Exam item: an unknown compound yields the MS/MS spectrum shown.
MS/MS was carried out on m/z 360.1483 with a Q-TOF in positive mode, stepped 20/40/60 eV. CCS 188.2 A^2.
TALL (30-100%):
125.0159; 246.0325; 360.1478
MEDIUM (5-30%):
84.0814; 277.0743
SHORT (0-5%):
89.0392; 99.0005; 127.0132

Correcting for [M+H]+, the parent compound comes out at 360.1483 - 1.0073 = 359.1410 Da.
Taking C19H22ClN3O2 from the 69 candidates at 10 ppm (+2.7 ppm error, RDBE 10).
Fragment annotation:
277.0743 C14H14ClN2O2+, loss of C5H9N
246.0325 C13H9ClNO2+, loss of C6H14N2
125.0159 C7H6Cl+, loss of C12H17N3O2; chlorobenzyl
84.0814 C5H10N+, loss of C14H13ClN2O2; tetrahydropyridinium (piperidine type)
Annotation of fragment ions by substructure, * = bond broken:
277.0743 *N(C)C(=O)c1ccc(=O)n(Cc2ccccc2Cl)c1
246.0325 *C(=O)c1ccc(=O)n(Cc2ccccc2Cl)c1
125.0159 *Cc1ccccc1Cl
84.0814 *C1CCNCC1
Structure: CN(C(=O)c1ccc(=O)n(Cc2ccccc2Cl)c1)C1CCNCC1 (C19H22ClN3O2).
